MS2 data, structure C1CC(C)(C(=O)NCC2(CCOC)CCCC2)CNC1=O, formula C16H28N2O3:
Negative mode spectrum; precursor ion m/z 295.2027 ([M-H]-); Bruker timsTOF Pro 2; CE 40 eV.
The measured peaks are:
strong (>30%): 263.1769 234.1505 192.1398 126.0554 84.0454
medium (5-30%): 110.0600 266.1775 70.0295 83.0519
weak (<5%): 295.2038 266.2042 124.0766
Collision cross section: 175.0
